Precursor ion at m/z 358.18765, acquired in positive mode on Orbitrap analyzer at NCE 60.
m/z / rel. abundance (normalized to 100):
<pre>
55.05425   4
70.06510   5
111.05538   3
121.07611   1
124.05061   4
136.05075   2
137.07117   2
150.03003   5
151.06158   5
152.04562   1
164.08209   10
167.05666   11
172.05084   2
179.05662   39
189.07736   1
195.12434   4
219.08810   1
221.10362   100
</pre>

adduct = [M+H]+
formula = C18H23N5O3
smiles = COc1ccc(NC(=O)Nc2cnc(OC)nc2N2CCCC2)c(C)c1
